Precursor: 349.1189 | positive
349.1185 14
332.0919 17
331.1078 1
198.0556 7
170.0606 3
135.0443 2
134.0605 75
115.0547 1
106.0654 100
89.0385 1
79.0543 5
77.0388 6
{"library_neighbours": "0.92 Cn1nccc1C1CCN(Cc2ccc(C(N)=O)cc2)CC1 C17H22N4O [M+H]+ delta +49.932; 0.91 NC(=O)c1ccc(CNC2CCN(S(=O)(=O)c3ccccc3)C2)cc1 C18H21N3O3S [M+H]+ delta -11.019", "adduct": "[M+H]+", "candidate_formulas": "C20H16N2O4 (+1.8 ppm), C9H24N4O6S2 (-6.0 ppm), C11H24O10S (+7.5 ppm), C11H23F2N2O4PS (+9.2 ppm); 95 CHNOPSFCl formulas within 10 ppm", "formula": "C20H16N2O4", "precursor_ion": "C20H17N2O4+", "fragments": "332.0919 C20H14NO4+, 198.0556 C12H8NO2+, 134.0605 C8H8NO+, 106.0654 C7H8N+, 77.0388 C6H5+", "diagnostic_ions": "77.0388 = phenyl", "smiles": "NC(=O)c1ccc(COC(=O)c2cccnc2Oc2ccccc2)cc1", "instrument": "Bruker timsTOF Pro 2", "collision_energy": "20/40/60 eV combined", "ccs": "183.9"}
